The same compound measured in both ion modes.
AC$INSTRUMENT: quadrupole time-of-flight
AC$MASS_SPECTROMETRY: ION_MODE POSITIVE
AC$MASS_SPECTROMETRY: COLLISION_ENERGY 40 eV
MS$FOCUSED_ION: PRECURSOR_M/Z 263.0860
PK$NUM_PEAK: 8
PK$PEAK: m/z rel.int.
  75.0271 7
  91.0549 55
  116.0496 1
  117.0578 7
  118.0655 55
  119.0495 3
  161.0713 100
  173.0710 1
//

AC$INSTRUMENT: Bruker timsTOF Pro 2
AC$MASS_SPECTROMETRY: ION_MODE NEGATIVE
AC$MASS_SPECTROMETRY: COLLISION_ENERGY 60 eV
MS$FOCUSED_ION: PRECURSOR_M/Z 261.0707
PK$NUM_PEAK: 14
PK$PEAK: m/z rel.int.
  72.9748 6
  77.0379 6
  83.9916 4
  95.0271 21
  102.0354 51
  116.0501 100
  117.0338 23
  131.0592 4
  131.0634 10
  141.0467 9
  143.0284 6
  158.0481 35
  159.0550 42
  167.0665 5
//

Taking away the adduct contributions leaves 262.0787 from 263.0860 as [M+H]+, 262.0780 from 261.0707 as [M-H]-.
Q: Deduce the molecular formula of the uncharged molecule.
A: C13H14N2O2S
Q: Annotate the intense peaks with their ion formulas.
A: from the [M+H]+ precursor, 161.0713 C9H9N2O+; 118.0655 C8H8N+; 117.0578 C8H7N+; 75.0271 C3H7S+
Q: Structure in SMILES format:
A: CSCCC(=O)Nc1nc(-c2ccccc2)co1
